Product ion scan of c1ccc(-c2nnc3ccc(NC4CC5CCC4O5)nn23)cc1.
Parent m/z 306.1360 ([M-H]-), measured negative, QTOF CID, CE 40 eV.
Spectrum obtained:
116.0522;3
167.0619;8
168.0565;5
183.0674;5
195.0678;100 "C11H7N4-"
210.0785;18 "C11H8N5-"
251.0823;5 "C13H9N5O-"
278.1072;2 "C15H12N5O-"
306.1370;5 "C17H16N5O-"
